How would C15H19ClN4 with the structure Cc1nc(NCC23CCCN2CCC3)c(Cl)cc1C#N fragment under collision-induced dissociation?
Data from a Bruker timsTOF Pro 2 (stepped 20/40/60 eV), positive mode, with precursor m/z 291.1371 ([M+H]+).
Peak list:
124.1126[100] [C8H14N+];291.1379[92] [C15H20ClN4+];96.0814[24] [C6H10N+];110.0971[6] [C7H12N+];82.0658[3] [C5H8N+];122.0968[2] [C8H12N+];95.0858[2] [C7H11+]
